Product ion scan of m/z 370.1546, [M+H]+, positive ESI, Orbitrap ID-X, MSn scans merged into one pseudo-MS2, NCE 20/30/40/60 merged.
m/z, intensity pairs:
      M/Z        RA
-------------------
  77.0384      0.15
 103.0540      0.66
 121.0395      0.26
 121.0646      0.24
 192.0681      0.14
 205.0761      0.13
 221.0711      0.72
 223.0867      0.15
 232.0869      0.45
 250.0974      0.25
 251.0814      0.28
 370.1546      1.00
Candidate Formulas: C23H19N3O2 (-1.1 ppm), C10H21ClF5N7 (+1.7 ppm), C18H22F3N3S (-3.6 ppm), C13H28N3O5PS (-3.8 ppm); 39 CHNOPSFCl formulas within 5 ppm
Formula: C23H19N3O2
Diagnostic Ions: 77.0384 = phenyl
Smiles: c1ccc(C2COC(c3cccc(C4=NC(c5ccccc5)CO4)n3)=N2)cc1
